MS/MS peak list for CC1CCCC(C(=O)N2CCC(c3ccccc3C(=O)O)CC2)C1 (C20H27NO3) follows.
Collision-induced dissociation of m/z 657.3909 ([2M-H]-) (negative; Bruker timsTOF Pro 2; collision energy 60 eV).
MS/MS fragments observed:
tall, above 30% of base peak	328.1922 [C20H26NO3-], 284.2022 [C19H26NO-]
medium, 5-30%	215.1443, 166.1235 [C10H16NO-], 160.1131 [C11H14N-], 140.1074 [C8H14NO-]
short, below 5%	131.0861 [C10H11-]
